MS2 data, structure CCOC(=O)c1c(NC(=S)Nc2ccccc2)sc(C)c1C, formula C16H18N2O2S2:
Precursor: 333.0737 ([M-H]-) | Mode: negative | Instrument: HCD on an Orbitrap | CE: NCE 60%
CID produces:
mz,intensity
152.0166,100
124.0219,12
125.0059,8
118.0292,7
